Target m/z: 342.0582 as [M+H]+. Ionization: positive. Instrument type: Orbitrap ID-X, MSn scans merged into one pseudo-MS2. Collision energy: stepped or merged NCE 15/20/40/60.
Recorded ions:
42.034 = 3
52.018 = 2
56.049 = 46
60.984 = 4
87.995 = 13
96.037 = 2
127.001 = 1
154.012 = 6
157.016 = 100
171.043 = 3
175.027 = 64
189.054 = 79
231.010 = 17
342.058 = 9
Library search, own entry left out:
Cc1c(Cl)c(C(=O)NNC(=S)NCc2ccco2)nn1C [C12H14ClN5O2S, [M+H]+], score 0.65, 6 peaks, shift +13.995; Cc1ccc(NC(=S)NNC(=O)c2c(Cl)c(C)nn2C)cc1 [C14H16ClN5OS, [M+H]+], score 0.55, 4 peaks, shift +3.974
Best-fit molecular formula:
C13H13ClFN5OS
functional_groups:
amide, aniline nitrogen, benzene ring, pyrazole, aryl fluoride, aryl chloride
What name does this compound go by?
2-[(4-chloro-1,5-dimethyl-1H-pyrazol-3-yl)carbonyl]-N-(4-fluorophenyl)hydrazinecarbothioamide
Structure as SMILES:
Cc1c(Cl)c(C(=O)NNC(=S)Nc2ccc(F)cc2)nn1C
